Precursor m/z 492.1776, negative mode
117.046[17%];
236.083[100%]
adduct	[M+HCOO]-
formula	C25H25N3O5
fragments	236.083 C14H10N3O-
smiles	c1cccc2c1C1(CCN(C(=O)c3cc(-c4cc(OC)ccc4OC)nn3C)CC1)OC2=O
instrument	Orbitrap ID-X
collision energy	merged NCE 20/30/60
